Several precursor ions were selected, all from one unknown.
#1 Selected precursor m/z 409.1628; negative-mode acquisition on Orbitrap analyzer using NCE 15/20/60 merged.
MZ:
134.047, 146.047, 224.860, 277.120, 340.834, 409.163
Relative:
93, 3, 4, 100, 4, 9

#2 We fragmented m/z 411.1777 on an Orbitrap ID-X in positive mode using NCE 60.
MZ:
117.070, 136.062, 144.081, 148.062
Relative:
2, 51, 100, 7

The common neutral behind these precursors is 410.1701 from 409.1628 as [M-H]-; 410.1704 from 411.1777 as [M+H]+.
Formula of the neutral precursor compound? C20H22N6O4. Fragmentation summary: from the [M+H]+ precursor, 148.062 C6H6N5+; 144.081 C10H10N+; 136.062 C5H6N5+. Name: A2AR-agonist-1. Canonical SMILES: OCC1OC(n2cnc3c(NCCc4c[nH]c5ccccc45)ncnc32)C(O)C1O.
